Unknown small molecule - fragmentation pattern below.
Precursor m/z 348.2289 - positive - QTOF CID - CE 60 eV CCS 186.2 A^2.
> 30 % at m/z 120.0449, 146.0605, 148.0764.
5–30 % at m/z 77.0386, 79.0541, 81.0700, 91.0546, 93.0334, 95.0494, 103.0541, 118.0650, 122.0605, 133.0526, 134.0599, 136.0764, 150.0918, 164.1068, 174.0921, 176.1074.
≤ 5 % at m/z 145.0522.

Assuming [M+H]+, what neutral mass results? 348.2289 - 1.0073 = 347.2216 Da.
Accurate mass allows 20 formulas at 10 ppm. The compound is C19H29N3O3 (+2.1 ppm, 7 rings plus double bonds).
Can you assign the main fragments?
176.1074 C11H14NO+, loss of C8H16N2O2
174.0921 C11H12NO+, loss of C8H18N2O2
150.0918 C9H12NO+, loss of C10H18N2O2
148.0764 C9H10NO+, loss of C10H20N2O2
146.0605 C9H8NO+, loss of C10H22N2O2
134.0599 C8H8NO+, loss of C11H22N2O2
122.0605 C7H8NO+, loss of C12H22N2O2
120.0449 C7H6NO+, loss of C12H24N2O2
93.0334 C6H5O+, loss of C13H25N3O2
Structure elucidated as CCN1CC(CN(C)C(=O)NC2CCC(O)CC2)Oc2ccccc21; its formula is C19H29N3O3.
